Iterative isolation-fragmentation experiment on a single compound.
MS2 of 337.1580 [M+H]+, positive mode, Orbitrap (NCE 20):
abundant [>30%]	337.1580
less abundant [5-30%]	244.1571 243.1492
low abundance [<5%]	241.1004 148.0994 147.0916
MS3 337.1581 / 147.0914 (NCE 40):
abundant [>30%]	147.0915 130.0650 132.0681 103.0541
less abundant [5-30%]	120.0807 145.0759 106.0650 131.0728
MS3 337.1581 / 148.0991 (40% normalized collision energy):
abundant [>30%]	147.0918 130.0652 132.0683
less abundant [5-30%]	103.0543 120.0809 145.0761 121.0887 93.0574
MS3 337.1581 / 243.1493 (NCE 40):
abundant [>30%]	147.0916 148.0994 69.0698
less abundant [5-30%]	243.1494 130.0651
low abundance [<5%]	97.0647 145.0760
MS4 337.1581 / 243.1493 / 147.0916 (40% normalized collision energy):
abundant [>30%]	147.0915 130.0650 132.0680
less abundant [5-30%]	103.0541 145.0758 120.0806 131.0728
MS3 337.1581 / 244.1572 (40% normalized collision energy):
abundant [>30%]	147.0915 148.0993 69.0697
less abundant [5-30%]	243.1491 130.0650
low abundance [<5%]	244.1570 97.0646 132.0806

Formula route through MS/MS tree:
C17H25N2O3S+, minus C8H14O3S gives C9H11N2+
C17H25N2O3S+, minus C8H13O3S gives C9H12N2+
C17H25N2O3S+, minus C2H6O2S gives C15H19N2O+, minus C6H8O gives C9H11N2+
C17H25N2O3S+, minus C2H5O2S gives C15H20N2O+
Question: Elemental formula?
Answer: C17H24N2O3S
Question: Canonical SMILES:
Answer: CCS(=O)(=O)N1CCCc2ccc(NC(=O)C3CCCC3)cc21
